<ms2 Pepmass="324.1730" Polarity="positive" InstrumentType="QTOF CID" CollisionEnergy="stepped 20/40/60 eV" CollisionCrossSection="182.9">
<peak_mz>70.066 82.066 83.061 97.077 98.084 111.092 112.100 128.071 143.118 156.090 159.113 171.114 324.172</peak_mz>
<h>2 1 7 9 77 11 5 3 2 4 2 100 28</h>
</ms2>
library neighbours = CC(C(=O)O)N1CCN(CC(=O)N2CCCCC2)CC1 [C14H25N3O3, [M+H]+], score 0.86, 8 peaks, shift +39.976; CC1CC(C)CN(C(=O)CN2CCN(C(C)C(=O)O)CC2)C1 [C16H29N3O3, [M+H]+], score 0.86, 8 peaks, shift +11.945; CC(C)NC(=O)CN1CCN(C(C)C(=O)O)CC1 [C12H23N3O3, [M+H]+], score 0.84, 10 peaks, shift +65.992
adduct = [M+H]+
formula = C16H22FN3O3
fragments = 171.114 C8H15N2O2+; 111.092 C6H11N2+; 98.084 C5H10N2+
smiles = C1CN(CC(=O)OC)CCN1CCC(=O)Nc1cccc(F)c1
